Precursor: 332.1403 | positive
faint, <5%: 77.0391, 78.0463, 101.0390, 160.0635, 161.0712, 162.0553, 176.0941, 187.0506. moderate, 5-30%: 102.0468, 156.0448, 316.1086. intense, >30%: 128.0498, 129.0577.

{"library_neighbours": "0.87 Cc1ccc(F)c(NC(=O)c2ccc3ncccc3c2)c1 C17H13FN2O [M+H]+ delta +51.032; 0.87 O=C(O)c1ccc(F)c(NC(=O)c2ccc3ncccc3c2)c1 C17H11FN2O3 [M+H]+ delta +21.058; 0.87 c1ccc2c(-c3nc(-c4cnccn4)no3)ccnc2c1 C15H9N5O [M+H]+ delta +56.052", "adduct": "[M+H]+", "neutral_mass": "331.1321", "candidate_formulas": "C9H22FN5O5S (+1.4 ppm), C20H17N3O2 (+2.9 ppm), C8H23FN7O2PS (-7.7 ppm); 54 CHNOPSFCl formulas within 10 ppm", "formula": "C20H17N3O2", "fragments": "316.1086 C19H14N3O2+; 161.0712 C9H9N2O+; 156.0448 C10H6NO+; 129.0577 C9H7N+; 128.0498 C9H6N+", "groups": "amide; benzene ring; pyridine", "smiles": "CC(C)c1nc2cc(NC(=O)c3cccc4ncccc34)ccc2o1", "instrument": "Bruker timsTOF Pro 2", "collision_energy": "60 eV", "ccs": "191.7"}
